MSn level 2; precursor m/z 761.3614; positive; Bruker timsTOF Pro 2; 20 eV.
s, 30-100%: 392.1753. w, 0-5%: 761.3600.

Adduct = [2M+Na]+
Formula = C21H24FN3O2
